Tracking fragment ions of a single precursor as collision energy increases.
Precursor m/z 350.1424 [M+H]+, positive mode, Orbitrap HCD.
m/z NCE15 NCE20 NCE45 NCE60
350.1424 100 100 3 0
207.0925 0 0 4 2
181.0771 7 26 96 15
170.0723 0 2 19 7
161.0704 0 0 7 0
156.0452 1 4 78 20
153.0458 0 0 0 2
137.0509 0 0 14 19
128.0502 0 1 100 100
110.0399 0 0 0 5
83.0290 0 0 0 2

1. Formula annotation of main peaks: 181.0771 C9H10FN2O+, 170.0723 C7H9FN3O+, 137.0509 C7H6FN2+
2. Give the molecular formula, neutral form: C16H17F2N5O2
3. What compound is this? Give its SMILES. Cc1cc(C(=O)N2CCN(c3nc(C)c(F)c(=O)[nH]3)CC2)ncc1F
